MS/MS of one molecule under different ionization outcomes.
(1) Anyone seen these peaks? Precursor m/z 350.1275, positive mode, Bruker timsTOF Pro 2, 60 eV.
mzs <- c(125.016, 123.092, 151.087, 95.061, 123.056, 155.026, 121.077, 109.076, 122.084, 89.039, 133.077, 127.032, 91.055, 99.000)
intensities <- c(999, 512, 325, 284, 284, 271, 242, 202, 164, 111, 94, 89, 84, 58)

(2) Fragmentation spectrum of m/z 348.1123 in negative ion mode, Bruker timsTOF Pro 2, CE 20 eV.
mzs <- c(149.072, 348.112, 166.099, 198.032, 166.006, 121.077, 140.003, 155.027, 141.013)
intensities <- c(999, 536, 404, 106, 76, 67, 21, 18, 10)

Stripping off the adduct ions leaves 349.1202 from 350.1275 as [M+H]+; 349.1196 from 348.1123 as [M-H]-.
1. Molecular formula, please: C17H20ClN3O3
2. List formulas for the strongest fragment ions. from the [M-H]- precursor, 166.099 C8H12N3O-, 166.006 C8H5ClNO-, 149.072 C8H9N2O-, 121.077 C7H9N2-
3. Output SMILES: COc1cccc(Cl)c1CC(=O)NC1(c2nc(C)c[nH]2)CCOC1
